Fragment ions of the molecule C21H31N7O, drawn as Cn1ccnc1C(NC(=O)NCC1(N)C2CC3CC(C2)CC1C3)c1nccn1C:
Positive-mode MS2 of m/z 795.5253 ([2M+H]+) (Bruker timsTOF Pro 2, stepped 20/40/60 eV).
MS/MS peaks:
big peaks at m/z 218.1065 398.2678 [C21H32N7O+].
mid-size peaks at m/z 181.1669 192.1227 [C9H14N5+].
